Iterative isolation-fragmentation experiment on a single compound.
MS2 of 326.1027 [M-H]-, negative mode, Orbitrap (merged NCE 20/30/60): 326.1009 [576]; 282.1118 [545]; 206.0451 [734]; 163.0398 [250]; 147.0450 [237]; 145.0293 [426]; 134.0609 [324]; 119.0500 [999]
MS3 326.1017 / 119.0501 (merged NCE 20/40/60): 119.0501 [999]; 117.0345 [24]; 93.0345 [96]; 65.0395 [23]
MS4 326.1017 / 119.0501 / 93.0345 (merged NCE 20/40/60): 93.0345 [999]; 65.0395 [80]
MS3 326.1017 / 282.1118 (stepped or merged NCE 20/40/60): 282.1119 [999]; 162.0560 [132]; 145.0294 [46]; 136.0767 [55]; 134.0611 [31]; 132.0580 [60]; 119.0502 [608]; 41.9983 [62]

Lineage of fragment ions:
C18H16NO5-, minus C10H9NO4 gives C8H7O-, minus C2H2 gives C6H5O-
C18H16NO5-, minus CO2 gives C17H16NO3-
FORMULA: C18H17NO5
SMILES: O=C(C=Cc1ccc(O)cc1)NC(Cc1ccc(O)cc1)C(=O)O
NAME: (2S)-3-(4-hydroxyphenyl)-2-[3-(4-hydroxyphenyl)prop-2-enamido]propanoic acid
REPORTED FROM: Theobroma cacao, Allium atroviolaceum
